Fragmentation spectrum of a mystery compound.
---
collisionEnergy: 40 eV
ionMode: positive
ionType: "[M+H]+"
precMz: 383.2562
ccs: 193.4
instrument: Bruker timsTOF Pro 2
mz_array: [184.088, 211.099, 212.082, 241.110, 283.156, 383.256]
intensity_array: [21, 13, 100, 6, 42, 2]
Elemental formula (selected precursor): C21H31N6O+. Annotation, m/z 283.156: C16H19N4O+. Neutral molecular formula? C21H30N6O. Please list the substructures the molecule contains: amide, tertiary amine, aniline nitrogen, benzene ring, piperazine. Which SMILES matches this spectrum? Cc1ccc(Nc2cccc(C(=O)NCC(C)CN3CCN(C)CC3)c2)nn1.
